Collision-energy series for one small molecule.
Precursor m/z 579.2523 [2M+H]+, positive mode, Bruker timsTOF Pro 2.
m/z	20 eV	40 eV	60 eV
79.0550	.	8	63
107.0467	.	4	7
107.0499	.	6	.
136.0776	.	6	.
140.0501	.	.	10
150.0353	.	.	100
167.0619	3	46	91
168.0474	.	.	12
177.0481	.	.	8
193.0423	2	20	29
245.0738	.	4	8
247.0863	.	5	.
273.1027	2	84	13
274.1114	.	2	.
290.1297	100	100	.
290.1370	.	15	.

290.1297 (C15H17FN3O2+) rules the low-energy spectrum, and 150.0353 (C8H5FNO+) rules the high-energy one.
Q: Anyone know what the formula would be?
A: C15H16FN3O2
Q: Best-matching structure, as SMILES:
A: n1oc2ccc(F)cc2c1CNC(=O)C1CC(N)C2CC12
Q: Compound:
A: rac-(1R,2R,4S,5S)-4-amino-N-[(5-fluoro-1,2-benzoxazol-3-yl)methyl]bicyclo[3.1.0]hexane-2-carboxamide
